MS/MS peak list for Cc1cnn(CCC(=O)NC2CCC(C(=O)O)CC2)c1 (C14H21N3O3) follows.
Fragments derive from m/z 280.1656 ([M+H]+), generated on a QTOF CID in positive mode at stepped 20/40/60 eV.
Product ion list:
72.0452 | 7% C3H6NO+
79.0551 | 9% C6H7+
81.0707 | 34% C6H9+
83.0612 | 51% C4H7N2+
109.0654 | 6% C7H9O+
126.0922 | 3% C7H12NO+
127.0762 | 7% C7H11O2+
136.0877 | 2% C7H10N3+
137.0718 | 77% C7H9N2O+
152.1077 | 10% C9H14NO+
180.1029 | 5% C10H14NO2+
198.1131 | 100% C10H16NO3+
280.1663 | 44% C14H22N3O3+
